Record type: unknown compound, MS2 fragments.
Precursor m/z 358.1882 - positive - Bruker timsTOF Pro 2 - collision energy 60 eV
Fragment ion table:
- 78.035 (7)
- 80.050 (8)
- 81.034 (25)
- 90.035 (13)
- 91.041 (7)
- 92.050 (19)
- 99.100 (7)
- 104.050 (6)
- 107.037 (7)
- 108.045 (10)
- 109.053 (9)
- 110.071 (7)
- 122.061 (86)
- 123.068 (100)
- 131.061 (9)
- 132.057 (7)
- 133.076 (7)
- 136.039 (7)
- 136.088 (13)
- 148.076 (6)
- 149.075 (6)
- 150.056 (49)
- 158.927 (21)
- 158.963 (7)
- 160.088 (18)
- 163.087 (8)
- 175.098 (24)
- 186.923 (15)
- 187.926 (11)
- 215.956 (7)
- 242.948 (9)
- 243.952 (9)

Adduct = [M+H]+
Formula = C18H23N5O3
Smiles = C1CC1c1n[nH]c(C2CC(OC)CN2C(=O)c2cc(C)nc(OC)c2)n1
